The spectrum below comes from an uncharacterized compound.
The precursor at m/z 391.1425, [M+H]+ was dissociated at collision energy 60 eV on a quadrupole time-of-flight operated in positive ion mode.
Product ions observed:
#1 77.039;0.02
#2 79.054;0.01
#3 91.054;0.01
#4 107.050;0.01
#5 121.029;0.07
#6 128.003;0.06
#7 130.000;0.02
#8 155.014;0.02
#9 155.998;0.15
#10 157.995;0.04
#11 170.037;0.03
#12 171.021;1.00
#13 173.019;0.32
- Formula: C20H23ClN2O4
- Any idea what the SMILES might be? COc1cc(CNCC2CCOc3ccccc32)cc(Cl)c1OCC(N)=O
- Molecule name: 2-[2-chloro-4-({[(3,4-dihydro-2H-1-benzopyran-4-yl)methyl]amino}methyl)-6-methoxyphenoxy]acetamide
